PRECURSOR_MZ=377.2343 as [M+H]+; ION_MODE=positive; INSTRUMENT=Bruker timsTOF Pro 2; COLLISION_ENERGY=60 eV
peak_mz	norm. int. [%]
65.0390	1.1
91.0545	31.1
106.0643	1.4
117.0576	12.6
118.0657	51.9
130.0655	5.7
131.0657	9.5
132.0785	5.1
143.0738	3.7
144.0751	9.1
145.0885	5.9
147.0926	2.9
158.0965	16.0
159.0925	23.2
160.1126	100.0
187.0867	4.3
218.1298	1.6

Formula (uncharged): C23H28N4O
Can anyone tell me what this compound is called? 2-(2-ethyl-1H-1,3-benzodiazol-1-yl)-N-methyl-N-{[2-(pyrrolidin-1-yl)phenyl]methyl}acetamide
Give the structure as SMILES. CCc1nc2ccccc2n1CC(=O)N(C)Cc1ccccc1N1CCCC1
